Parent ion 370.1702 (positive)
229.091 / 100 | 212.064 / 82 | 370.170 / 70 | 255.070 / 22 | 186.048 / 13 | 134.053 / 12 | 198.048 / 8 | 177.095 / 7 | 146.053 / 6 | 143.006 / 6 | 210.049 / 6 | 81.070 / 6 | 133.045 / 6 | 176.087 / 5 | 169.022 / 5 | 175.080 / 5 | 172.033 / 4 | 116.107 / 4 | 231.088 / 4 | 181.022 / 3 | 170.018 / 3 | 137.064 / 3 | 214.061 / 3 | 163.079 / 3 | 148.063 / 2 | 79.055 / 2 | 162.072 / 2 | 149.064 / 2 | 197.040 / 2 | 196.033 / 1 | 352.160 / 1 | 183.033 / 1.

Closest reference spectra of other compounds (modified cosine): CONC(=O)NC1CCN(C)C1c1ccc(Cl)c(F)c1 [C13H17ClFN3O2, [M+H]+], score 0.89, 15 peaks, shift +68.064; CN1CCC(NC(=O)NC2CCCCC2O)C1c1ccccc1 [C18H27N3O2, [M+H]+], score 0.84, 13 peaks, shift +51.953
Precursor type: [M+H]+
Candidate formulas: C13H22F3N5O4 (+1.4 ppm), C18H25ClFN3O2 (+2.7 ppm), C24H20FN3 (-3.3 ppm), C16H24ClF4N3 (+9.3 ppm), C9H24F4N7O2P (-9.7 ppm); 63 CHNOPSFCl formulas within 10 ppm
Candidate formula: C18H25ClFN3O2
Top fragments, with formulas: 255.070 C12H13ClFN2O+, 229.091 C11H15ClFN2+, 212.064 C11H12ClFN+, 186.048 C9H10ClFN+, 134.053 C9H7F+
Translate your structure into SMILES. CN1CCC(NC(=O)NCC2CCC(O)C2)C1c1ccc(Cl)c(F)c1
Chemical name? 3-[2-(4-chloro-3-fluorophenyl)-1-methylpyrrolidin-3-yl]-1-[(3-hydroxycyclopentyl)methyl]urea
MS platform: Bruker timsTOF Pro 2
Which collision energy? 20/40/60 eV combined
CCS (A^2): 195.2
